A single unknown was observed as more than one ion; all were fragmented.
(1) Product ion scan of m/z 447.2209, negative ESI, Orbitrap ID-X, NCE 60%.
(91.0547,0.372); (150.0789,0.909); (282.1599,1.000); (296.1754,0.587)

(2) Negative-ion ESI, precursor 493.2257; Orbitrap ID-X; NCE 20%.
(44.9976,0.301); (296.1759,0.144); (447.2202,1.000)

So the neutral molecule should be 448.2282 from 447.2209 as [M-H]-; 448.2275 from 493.2257 as [M+HCOO]-.
Question: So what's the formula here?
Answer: C26H29FN4O2
Question: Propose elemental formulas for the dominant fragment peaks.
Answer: from the [M+HCOO]- precursor, 447.2202 C26H28FN4O2-, 296.1759 C18H22N3O-
Question: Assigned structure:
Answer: CC(C)c1nc2c(c(=O)n1CC(=O)NCc1ccc(F)cc1)CCN(Cc1ccccc1)C2
